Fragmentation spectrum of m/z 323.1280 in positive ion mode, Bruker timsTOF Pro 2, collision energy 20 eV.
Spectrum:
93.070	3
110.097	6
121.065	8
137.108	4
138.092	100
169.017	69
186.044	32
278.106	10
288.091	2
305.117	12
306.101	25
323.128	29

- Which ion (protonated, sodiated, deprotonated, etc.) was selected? [M+H]+
- So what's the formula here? C15H19ClN4O2
- Structural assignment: N(C(=O)c1[nH]nc(C2CC2)c1Cl)C1CCC(=O)NC1C1CC1
